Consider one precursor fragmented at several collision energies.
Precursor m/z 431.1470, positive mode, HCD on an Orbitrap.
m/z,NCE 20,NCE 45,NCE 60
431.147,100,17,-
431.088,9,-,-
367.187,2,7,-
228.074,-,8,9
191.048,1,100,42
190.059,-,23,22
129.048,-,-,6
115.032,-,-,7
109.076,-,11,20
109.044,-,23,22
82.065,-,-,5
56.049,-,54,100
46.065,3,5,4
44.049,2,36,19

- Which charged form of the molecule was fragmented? [M+H]+
- Main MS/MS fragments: 190.059 C7H7F3N3+, 109.076 C6H9N2+, 44.049 C2H6N+
- Molecular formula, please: C17H21F3N6O2S
- What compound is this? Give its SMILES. CCn1cc(S(=O)(=O)N2CC3CN(c4nccc(C(F)(F)F)n4)CC3C2)nc1C
